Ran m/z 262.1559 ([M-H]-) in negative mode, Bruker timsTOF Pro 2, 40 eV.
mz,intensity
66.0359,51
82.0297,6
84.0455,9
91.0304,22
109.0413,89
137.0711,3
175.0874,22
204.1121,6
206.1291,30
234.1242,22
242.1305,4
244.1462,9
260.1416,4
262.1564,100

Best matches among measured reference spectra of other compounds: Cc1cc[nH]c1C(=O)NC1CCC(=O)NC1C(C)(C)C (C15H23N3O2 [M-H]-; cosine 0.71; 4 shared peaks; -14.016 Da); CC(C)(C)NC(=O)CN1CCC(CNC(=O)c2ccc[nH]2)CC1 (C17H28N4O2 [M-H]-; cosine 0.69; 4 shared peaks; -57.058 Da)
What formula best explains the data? C14H21N3O2
Assigned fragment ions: 206.1291 C11H16N3O-, 109.0413 C5H5N2O-, 66.0359 C4H4N-
Candidate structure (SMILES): O=C(NC1CCCC1N1CCC(O)C1)c1ccc[nH]1
